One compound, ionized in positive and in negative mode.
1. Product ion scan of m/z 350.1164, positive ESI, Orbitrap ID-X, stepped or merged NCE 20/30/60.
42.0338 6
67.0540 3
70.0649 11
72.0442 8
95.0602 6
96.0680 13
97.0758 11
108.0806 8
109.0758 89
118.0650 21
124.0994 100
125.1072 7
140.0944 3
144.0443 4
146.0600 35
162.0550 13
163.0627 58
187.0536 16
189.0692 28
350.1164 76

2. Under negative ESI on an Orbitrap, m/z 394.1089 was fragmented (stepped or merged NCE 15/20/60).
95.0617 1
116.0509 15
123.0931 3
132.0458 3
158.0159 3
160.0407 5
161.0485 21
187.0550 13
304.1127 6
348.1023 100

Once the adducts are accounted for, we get 349.1091 from 350.1164 as [M+H]+; 349.1107 from 394.1089 as [M+HCOO]-.
Q: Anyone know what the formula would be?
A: C16H19N3O4S
Q: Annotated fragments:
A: from the [M+H]+ precursor, 189.0692 C7H13N2O2S+; 163.0627 C9H9NO2+; 146.0600 C9H8NO+; 124.0994 C7H12N2+; 109.0758 C6H9N2+
Q: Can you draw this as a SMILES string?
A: n1c(C)c(S(=O)(=O)N2CCc3cc(C(=O)O)ccc32)c(C)n1CC
